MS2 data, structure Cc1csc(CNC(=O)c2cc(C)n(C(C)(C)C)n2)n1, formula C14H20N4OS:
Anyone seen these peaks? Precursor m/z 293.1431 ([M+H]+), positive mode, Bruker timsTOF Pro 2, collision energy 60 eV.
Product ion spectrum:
intense [30-100%]	72.003, 109.040 [C5H5N2O+], 112.022 [C5H6NS+]
moderate [5-30%]	68.050, 70.995, 85.011
faint [0-5%]	100.022 [C4H6NS+]
